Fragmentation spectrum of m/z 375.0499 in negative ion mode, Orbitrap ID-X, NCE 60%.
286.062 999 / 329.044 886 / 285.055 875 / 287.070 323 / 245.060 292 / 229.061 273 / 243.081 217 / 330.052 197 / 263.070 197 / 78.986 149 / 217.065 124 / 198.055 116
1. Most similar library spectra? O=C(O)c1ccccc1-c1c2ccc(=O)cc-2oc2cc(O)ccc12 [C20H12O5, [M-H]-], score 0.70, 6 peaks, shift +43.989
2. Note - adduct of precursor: [M-H]-
3. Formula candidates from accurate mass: C13H15F2N4O3PS (+0.3 ppm), C10H14F2N2O11 (+1.6 ppm), C9H19Cl2N6O4P (-2.8 ppm), C21H12O7 (-3.0 ppm); 91 CHNOPSFCl formulas within 5 ppm
4. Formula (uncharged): C21H12O7
5. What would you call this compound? 5-Carboxyfluorescein
6. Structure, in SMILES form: O=C(O)c1ccc2c(c1)C(=O)OC21c2ccc(O)cc2Oc2cc(O)ccc21
